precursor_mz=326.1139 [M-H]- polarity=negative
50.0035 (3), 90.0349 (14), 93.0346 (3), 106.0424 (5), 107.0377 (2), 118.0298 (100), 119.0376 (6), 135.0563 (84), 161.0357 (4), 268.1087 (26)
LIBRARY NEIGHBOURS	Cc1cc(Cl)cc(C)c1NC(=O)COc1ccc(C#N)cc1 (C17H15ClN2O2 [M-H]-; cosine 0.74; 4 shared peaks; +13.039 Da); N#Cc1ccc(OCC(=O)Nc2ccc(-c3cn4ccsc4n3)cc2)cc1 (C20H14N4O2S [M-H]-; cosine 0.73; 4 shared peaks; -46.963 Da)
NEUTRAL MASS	327.1219
FORMULA	C17H17N3O4
FRAGMENTS	268.1087 C15H14N3O2-; 135.0563 C7H7N2O-; 118.0298 C7H4NO-
SMILES	Cc1ccc(NC(=O)NN=Cc2ccc(OCC(=O)O)cc2)cc1
NAME	{4-[(E)-{2-[(4-methylphenyl)carbamoyl]hydrazinylidene}methyl]phenoxy}acetic acid
INSTRUMENT	Orbitrap ID-X, MSn scans merged into one pseudo-MS2
COLLISION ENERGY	stepped or merged NCE 15/20/40/60
